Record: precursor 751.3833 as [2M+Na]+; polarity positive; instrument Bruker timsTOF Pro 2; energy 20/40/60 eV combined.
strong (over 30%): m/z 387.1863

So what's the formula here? C20H26F2N2O2. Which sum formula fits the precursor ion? C40H52F4N4NaO4+.
